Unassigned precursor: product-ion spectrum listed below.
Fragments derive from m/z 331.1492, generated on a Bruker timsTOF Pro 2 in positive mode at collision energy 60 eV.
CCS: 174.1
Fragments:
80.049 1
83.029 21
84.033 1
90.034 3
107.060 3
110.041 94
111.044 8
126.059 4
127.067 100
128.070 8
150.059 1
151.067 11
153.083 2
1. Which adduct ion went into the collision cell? [M+H]+
2. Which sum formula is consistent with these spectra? C15H23FN2O3S
3. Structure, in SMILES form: CC(C)Nc1cc(F)ccc1NC(=O)CS(=O)(=O)C(C)(C)C
